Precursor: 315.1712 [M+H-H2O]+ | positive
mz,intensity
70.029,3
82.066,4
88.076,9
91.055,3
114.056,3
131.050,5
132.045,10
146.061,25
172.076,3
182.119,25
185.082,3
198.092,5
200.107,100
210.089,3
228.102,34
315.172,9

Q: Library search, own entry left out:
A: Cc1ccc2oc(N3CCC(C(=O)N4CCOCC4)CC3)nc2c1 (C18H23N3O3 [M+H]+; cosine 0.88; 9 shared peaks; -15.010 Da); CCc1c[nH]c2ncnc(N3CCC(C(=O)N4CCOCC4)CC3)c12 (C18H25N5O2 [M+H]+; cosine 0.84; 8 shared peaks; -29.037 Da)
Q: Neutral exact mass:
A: 332.1736
Q: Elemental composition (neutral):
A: C18H24N2O4
Q: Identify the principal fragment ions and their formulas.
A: 228.102 C14H14NO2+, 200.107 C13H14NO+, 146.061 C9H8NO+
Q: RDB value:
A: 8
Q: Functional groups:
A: amide; phenol; benzene ring; piperidine; morpholine
Q: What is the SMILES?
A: O=C(Cc1ccccc1O)N1CCC(C(=O)N2CCOCC2)CC1
Q: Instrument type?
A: Bruker timsTOF Pro 2
Q: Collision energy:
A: 40 eV
Q: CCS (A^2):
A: 174.8
